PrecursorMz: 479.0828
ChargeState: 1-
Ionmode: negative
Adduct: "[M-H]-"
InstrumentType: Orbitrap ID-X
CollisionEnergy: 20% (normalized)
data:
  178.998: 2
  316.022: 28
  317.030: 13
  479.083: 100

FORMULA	C21H20O13
FRAGMENTS	317.030 C15H9O8-, 316.022 C15H8O8-
CLASS	Phenylpropanoids and polyketides > Flavonoids > Flavonoid glycosides
NP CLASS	Shikimates and Phenylpropanoids; Flavonoids; Flavonols
NAME	myricetin-3-O-hexoside
SMILES	O=c1c(OC2OC(CO)C(O)C(O)C2O)c(-c2cc(O)c(O)c(O)c2)oc2cc(O)cc(O)c12
REPORTED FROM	Betula pubescens, Betula pendula and 59 more
